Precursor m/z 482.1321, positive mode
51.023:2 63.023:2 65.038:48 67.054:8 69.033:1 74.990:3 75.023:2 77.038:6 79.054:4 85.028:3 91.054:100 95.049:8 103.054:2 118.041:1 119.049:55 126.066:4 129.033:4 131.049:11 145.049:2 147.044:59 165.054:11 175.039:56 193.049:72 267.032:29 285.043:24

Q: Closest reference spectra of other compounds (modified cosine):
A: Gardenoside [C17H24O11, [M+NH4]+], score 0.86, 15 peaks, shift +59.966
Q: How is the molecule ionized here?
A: [M+NH4]+
Q: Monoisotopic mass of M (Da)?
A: 464.0988
Q: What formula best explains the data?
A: C18H24O12S
Q: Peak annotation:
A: 193.049 C10H9O4+, 175.039 C10H7O3+, 147.044 C9H7O2+
Q: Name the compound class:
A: Lipids and lipid-like molecules / Prenol lipids
Q: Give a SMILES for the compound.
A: CSC(=O)OCC1=CC(O)C2C(C(=O)O)=COC(OC3OC(CO)C(O)C(O)C3O)C12
Q: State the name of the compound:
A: paederosidic acid
Q: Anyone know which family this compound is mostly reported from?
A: Rubiaceae
Q: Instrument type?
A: Orbitrap ID-X, MSn scans merged into one pseudo-MS2
Q: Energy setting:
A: merged NCE 15/20/40/60
